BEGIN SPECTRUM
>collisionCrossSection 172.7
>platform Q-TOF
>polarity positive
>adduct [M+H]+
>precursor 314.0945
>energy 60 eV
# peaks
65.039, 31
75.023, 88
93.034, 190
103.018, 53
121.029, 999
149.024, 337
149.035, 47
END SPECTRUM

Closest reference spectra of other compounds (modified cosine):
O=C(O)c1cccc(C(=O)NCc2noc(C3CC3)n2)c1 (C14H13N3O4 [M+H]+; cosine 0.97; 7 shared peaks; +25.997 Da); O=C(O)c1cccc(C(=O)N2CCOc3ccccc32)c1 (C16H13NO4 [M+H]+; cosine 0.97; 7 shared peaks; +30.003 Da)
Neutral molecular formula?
C16H12FN3O3
DBE:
12
Connectivity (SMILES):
Cn1c(NC(=O)c2cccc(C(=O)O)c2)nc2cc(F)ccc21
Substance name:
3-[(5-fluoro-1-methyl-1H-1,3-benzodiazol-2-yl)carbamoyl]benzoic acid
